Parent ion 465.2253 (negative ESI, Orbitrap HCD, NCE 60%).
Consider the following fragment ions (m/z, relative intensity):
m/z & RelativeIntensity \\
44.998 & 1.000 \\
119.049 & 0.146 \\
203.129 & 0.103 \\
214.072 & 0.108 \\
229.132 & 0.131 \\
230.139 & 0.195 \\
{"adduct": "[M+HCOO]-", "candidate_formulas": "C23H28N6O2 (-0.7 ppm), C25H31F3O2 (-1.2 ppm), C14H34ClFN6O5 (+1.8 ppm); 50 CHNOPSFCl formulas within 5 ppm", "formula": "C23H28N6O2", "rdbe": "13", "smiles": "COc1ccc(CCC(=O)Nc2cnn(-c3ncncc3N3CCC(C)CC3)c2)cc1", "name": "3-(4-METHOXYPHENYL)-N-{1-[5-(4-METHYLPIPERIDIN-1-YL)PYRIMIDIN-4-YL]-1H-PYRAZOL-4-YL}PROPANAMIDE"}
